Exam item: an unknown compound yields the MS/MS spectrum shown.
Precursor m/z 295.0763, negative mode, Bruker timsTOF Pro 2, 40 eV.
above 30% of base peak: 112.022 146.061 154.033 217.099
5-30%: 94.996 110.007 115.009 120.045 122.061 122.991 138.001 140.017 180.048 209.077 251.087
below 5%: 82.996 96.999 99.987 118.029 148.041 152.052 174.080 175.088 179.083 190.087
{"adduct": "[M-H]-", "precursor_ion": "C13H15N2O4S-", "formula": "C13H16N2O4S", "rdbe": "7", "groups": "carboxylic acid, amide, pyrrolidine, thiophene", "smiles": "CC(=O)NCc1ccc(C(=O)N2CCCC2C(=O)O)s1"}
